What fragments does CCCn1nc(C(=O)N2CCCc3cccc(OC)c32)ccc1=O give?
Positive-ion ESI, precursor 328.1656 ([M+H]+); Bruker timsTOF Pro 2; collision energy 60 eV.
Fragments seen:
+++ (30-100%): 148.076 [C9H10NO+] | ++ (5-30%): 95.024 [C4H3N2O+], 103.054 [C8H7+], 104.052 [C7H6N+], 106.065 [C7H8N+], 116.050 [C8H6N+], 130.066 [C9H8N+], 131.050 [C9H7O+], 134.060 [C8H8NO+], 136.076 [C8H10NO+], 146.060 [C9H8NO+], 147.068 [C9H9NO+], 162.056 [C9H8NO2+], 162.092 [C10H12NO+], 163.099 [C10H13NO+], 175.063 [C10H9NO2+]
Ion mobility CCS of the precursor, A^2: 173.9
